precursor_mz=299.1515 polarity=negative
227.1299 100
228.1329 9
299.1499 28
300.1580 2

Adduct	[M-H]-
Formula	C16H20N4O2
Fragments	227.1299 C13H15N4-
Groups	carboxylic acid; tertiary amine; benzene ring; piperidine
Smiles	O=C(O)CCN1CCC(c2nc(-c3ccccc3)n[nH]2)CC1
Instrument	Bruker timsTOF Pro 2
Collision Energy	20 eV
Ccs	185.4
